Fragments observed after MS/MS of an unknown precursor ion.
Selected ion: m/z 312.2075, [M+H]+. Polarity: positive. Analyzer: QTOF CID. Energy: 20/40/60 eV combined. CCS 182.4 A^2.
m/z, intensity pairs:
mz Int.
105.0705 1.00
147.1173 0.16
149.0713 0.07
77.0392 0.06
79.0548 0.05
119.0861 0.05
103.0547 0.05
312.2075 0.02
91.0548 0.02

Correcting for [M+H]+, the parent compound comes out at 312.2075 - 1.0073 = 311.2002 Da.
Entry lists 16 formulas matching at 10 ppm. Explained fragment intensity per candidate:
C19H25N3O +1.5 ppm, 100%
C16H26FN3O2 -2.2 ppm, 100%
C12H22FN9 +6.4 ppm, 100%
C16H29N3OS -9.4 ppm, 100%
Both C19H25N3O and C12H22FN9 annotate the same product ions, yet the formula is C19H25N3O (+1.5 ppm, RDBE 9).
Going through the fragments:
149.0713 C8H9N2O+, loss of C11H17N
147.1173 C11H15+, loss of C8H11N3O
105.0705 C8H9+, loss of C11H17N3O
79.0548 C6H7+, loss of C13H19N3O
77.0392 C6H5+, loss of C13H21N3O; phenyl
Cleavage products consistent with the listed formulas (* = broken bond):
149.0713 *C(=O)c1cc(C2CC2)n(C)n1
147.1173 *Cc1ccccc1CC(C)C
105.0705 *Cc1ccccc1C*
79.0548 *c1ccccc1*
The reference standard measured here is 5-cyclopropyl-1-methyl-N-{[2-(2-methylpropyl)phenyl]methyl}-1H-pyrazole-3-carboxamide, C19H25N3O, CC(C)Cc1ccccc1CNC(=O)c1cc(C2CC2)n(C)n1.
